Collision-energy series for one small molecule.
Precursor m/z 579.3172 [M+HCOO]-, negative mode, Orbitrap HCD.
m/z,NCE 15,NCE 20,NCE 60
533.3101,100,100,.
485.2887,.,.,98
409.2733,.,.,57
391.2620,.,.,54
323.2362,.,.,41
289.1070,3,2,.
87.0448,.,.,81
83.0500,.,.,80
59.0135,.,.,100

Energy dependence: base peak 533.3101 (C30H45O8-) at low CE -> 59.0135 (C2H3O2-) at high CE.
Question: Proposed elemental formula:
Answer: C30H46O8
Question: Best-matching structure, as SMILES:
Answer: CC1(CO)CC(O)C2(C(=O)O)CCC34CC3(C=CC3C5(C)C(O)C(O)C(O)C(C)(CO)C5CCC34C)C2C1
